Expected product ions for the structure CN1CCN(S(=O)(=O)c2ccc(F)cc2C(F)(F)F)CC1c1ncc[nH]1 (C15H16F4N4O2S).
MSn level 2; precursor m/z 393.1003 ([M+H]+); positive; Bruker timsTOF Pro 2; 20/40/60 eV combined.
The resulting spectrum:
69.046 120
82.053 41
97.077 840
325.064 873
393.101 999
